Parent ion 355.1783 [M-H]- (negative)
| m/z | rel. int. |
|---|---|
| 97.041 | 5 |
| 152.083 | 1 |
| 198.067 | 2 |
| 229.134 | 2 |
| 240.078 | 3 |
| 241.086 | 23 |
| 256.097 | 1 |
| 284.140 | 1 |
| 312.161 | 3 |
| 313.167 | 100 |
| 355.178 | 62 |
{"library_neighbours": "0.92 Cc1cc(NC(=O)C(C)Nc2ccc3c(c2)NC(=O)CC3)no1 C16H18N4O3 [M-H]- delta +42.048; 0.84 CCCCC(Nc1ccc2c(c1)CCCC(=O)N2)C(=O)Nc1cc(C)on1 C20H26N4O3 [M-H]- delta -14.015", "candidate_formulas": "C19H24N4O3 (+2.1 ppm), C16H28ClF3N2O (+3.8 ppm), C16H34ClO4P (-7.7 ppm); 49 CHNOPSFCl formulas within 10 ppm", "formula": "C19H24N4O3", "name": "N-(5-methyl-1,2-oxazol-3-yl)-2-[(2-oxo-1,2,3,4-tetrahydroquinolin-7-yl)amino]hexanamide", "smiles": "CCCCC(Nc1ccc2c(c1)NC(=O)CC2)C(=O)Nc1cc(C)on1", "instrument": "Bruker timsTOF Pro 2", "collision_energy": "20 eV", "ccs": "200.1"}
